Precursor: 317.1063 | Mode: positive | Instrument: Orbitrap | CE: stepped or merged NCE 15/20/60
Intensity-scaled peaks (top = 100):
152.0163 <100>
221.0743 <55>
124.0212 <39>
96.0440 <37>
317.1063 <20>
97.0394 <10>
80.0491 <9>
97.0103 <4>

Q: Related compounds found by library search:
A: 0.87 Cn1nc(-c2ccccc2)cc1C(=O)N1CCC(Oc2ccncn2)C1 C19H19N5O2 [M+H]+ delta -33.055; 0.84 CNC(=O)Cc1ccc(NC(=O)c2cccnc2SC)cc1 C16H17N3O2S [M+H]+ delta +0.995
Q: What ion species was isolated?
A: [M+H]+
Q: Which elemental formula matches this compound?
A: C15H16N4O2S
Q: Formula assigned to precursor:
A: C15H17N4O2S+
Q: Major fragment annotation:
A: 221.0743 C11H13N2OS+, 152.0163 C7H6NOS+, 124.0212 C6H6NS+, 97.0394 C4H5N2O+, 96.0440 C5H6NO+, 80.0491 C5H6N+
Q: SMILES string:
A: CSc1ncccc1C(=O)N1CCC(Oc2ncccn2)C1
